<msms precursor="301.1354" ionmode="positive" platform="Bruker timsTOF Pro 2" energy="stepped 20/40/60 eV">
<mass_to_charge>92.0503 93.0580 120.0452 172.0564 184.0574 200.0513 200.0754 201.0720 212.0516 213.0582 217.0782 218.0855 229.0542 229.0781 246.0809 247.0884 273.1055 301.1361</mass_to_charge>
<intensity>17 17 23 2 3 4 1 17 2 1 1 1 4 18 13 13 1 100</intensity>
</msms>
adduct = [M+H]+
neutral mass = 300.1274
candidate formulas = C10H17FN8S (+0.1 ppm), C18H21O2P (+0.7 ppm), C11H23Cl2FN4 (-0.9 ppm), C17H17FN2O2 (+2.4 ppm), C15H22FO3P (-3.1 ppm); 35 CHNOPSFCl formulas within 10 ppm
formula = C17H17FN2O2
fragments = 247.0884 C13H12FN2O2+; 246.0809 C13H11FN2O2+; 229.0781 C13H10FN2O+
smiles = n1cccc(C(=O)Nc2cc(F)ccc2OCC2CC2)c1C
